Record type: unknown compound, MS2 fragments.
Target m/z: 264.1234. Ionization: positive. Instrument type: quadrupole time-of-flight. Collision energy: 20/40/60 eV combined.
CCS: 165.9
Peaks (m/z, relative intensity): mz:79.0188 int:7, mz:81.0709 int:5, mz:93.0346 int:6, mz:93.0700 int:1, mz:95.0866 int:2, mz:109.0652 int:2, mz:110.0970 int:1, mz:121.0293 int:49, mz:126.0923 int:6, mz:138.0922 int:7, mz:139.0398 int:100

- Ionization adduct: [M+H]+
- Monoisotopic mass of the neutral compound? 263.1158
- Formula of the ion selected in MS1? C14H18NO4+
- Base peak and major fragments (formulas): 139.0398 C7H7O3+; 138.0922 C8H12NO+; 121.0293 C7H5O2+
- What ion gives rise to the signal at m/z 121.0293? C7H5O2+
- For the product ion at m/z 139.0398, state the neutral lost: C7H11NO
- Chemical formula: C14H17NO4
- What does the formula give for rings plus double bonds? 7
- What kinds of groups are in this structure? carboxylic acid; amide; furan
- Tentative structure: C1C=CCC(C(=O)NCc2cc(C(=O)O)c(C)o2)C1
